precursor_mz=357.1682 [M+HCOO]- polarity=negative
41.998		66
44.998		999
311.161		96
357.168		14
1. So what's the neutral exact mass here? 312.1699
2. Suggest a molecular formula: C16H20N6O
3. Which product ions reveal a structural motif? 41.998 = cyanate
4. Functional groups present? amide; pyridine; piperidine
5. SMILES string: NC(=O)c1cnccc1N1CCC(c2nnc3n2CCC3)CC1
6. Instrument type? Orbitrap ID-X, MSn scans merged into one pseudo-MS2
7. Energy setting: merged NCE 15/20/40/60
